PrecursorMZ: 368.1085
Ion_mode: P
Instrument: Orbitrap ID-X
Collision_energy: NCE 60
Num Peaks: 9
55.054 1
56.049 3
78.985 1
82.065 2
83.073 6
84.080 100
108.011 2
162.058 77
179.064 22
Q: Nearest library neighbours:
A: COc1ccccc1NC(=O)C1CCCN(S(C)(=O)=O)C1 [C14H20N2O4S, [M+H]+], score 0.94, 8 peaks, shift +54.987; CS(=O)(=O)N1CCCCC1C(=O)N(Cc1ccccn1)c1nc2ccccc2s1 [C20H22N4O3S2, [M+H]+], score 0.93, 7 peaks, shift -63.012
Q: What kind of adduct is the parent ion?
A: [M+H]+
Q: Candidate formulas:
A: C11H21F4N3O2S2 (+0.2 ppm), C16H15F6NO2 (+1.4 ppm), C14H23FNO5PS (-1.7 ppm), C16H21N3O3S2 (-3.3 ppm), C14H21ClF2N3O2P (-4.3 ppm); 59 CHNOPSFCl formulas within 5 ppm
Q: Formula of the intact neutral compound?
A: C16H21N3O3S2
Q: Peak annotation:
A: 179.064 C9H11N2S+, 162.058 C6H12NO2S+, 84.080 C5H10N+, 83.073 C5H9N+, 56.049 C3H6N+
Q: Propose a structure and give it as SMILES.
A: Cc1cc(C)c2sc(NC(=O)C3CCCCN3S(C)(=O)=O)nc2c1
